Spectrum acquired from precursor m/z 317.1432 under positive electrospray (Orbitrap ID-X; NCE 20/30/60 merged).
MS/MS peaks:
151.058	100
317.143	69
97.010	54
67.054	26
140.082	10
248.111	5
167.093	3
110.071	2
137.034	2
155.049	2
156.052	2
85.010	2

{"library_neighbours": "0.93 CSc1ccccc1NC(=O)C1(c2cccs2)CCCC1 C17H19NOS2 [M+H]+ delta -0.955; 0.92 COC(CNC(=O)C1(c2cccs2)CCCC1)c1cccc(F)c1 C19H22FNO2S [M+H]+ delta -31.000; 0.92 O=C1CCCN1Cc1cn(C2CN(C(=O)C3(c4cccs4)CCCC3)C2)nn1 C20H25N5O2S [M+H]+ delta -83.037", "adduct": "[M+H]+", "formula": "C16H20N4OS", "precursor_ion": "C16H21N4OS+", "rdbe": "9", "smiles": "O=C(N1CC(Cn2cncn2)C1)C1(c2cccs2)CCCC1"}
